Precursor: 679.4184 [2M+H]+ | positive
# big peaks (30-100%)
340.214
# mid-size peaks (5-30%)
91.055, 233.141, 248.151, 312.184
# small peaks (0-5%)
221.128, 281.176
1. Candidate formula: C19H25N5O
2. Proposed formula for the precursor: C38H51N10O2+
3. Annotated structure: CNC(=O)c1nc(C)c(C)c(N2CCC(NCc3ccccc3)C2)n1
4. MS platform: Bruker timsTOF Pro 2
5. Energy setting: 60 eV
6. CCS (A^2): 257.4
